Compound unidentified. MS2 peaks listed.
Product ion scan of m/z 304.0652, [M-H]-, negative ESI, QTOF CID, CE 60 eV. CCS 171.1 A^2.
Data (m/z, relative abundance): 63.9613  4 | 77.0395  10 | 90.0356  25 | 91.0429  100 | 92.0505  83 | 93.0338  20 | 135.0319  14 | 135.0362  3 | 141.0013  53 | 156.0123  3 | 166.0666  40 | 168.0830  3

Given [M-H]-, one obtains M = 304.0652 + 1.0073 = 305.0725 Da.
Candidate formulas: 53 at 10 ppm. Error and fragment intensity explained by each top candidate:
C15H15NO4S +1.0 ppm, 100%
C8H15N7O2S2 -1.3 ppm, 100%
C10H16ClN5O2S +3.8 ppm, 100%
C9H16N5O3PS +4.4 ppm, 100%
The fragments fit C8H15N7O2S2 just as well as C15H15NO4S, but the true formula is C15H15NO4S (+1.0 ppm, RDBE 9).
Explaining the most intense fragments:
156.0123 C6H6NO2S-, loss of C9H8O2
141.0013 C6H5O2S-, loss of C9H9NO2
135.0319 C7H5NO2-, loss of C8H9O2S
93.0338 C6H5O-, loss of C9H9NO3S
92.0505 C6H6N-, loss of C9H8O4S
91.0429 C6H5N-, loss of C9H9O4S
90.0356 C6H4N-, loss of C9H10O4S
77.0395 C6H5-, loss of C9H9NO4S
63.9613 O2S-, loss of C15H14NO2
Matched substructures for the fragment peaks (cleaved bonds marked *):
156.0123 *NS(=O)(=O)c1ccccc1
141.0013 *S(=O)(=O)c1ccccc1
135.0319 *Nc1cccc(C(=O)O*)c1
92.0505 *Nc1cccc(*)c1
The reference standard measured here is ethyl 3-benzenesulfonamidobenzoate, C15H15NO4S, N(c1cccc(C(=O)OCC)c1)S(=O)(=O)c1ccccc1.
